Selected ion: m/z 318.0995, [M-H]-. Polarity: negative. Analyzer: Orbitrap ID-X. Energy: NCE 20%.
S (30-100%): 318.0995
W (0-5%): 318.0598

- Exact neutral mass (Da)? 319.1069
- Give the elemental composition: C17H13N5O2
- What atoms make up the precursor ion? C17H12N5O2-
- Substructures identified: ester, methoxy, benzene ring, pyridine, indole, pyrimidine
- Compound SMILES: O=C(OC)c1cc2c([nH]c3ccccc32)c(-c2ccnc(N)n2)n1
